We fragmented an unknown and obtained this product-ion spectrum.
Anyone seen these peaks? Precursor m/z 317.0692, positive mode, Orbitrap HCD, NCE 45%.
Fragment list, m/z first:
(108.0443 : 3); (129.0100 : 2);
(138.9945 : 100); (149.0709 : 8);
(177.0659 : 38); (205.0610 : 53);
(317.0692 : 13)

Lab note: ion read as [M+H]+, so M = 317.0692 - 1.0073 = 316.0619 Da.
Formula: C16H13ClN2O3, +1.4 ppm, RDBE 11 (one of 34 candidates at 5 ppm).
Diagnostic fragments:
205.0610 C10H9N2O3+, loss of C6H5Cl
177.0659 C9H9N2O2+, loss of C7H5ClO
149.0709 C8H9N2O+, loss of C8H5ClO2
138.9945 C7H4ClO+, loss of C9H10N2O2
Give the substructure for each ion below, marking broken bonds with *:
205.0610 *C(=O)c1oc2nc(OC)cc(C)c2c1N
177.0659 *c1oc2nc(OC)cc(C)c2c1N
149.0709 *c1cc(C)c2c(N)c(*)oc2n1
138.9945 *C(=O)c1ccc(Cl)cc1
Solution: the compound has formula C16H13ClN2O3 and SMILES COc1cc(C)c2c(N)c(C(=O)c3ccc(Cl)cc3)oc2n1.
